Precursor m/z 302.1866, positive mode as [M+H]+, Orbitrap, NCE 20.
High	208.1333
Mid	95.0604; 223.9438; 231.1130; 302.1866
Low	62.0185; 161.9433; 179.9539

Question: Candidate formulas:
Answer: C8H25FN7O2P (+0.6 ppm), C17H23N3O2 (+1.0 ppm), C10H23N9S (-1.3 ppm), C14H27ClF3N (+3.0 ppm), C15H28NO3P (-4.5 ppm); 9 CHNOPSFCl formulas within 5 ppm
Question: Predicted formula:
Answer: C17H23N3O2
Question: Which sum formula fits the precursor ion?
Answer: C17H24N3O2+
Question: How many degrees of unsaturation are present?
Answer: 8
Question: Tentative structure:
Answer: O=C(Nc1ccncc1)C1CCCCC1C(=O)N1CCCC1
